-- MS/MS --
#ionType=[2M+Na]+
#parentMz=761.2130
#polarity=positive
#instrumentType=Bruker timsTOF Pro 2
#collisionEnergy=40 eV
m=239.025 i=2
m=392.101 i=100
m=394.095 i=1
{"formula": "C17H18F3N3OS", "smiles": "O=C(Nc1ncc(Cc2ccccc2)s1)N1CCCC(C(F)(F)F)C1", "name": "N-(5-benzyl-1,3-thiazol-2-yl)-3-(trifluoromethyl)piperidine-1-carboxamide"}
